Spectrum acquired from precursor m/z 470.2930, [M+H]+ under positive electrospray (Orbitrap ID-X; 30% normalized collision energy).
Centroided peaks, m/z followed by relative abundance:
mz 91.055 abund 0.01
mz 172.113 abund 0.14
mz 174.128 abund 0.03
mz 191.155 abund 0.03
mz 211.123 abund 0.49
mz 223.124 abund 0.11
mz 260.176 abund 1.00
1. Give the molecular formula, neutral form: C29H35N5O
2. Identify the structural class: Piperidines / Benzylpiperidines
3. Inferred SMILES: Cc1ccc(-n2cc(C3=CCN(CC(=O)NC4CCN(Cc5ccccc5)CC4)CC3)cn2)cc1
4. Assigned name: N-(1-BENZYLPIPERIDIN-4-YL)-2-{4-[1-(4-METHYLPHENYL)-1H-PYRAZOL-4-YL]-1,2,3,6-TETRAHYDROPYRIDIN-1-YL}ACETAMIDE
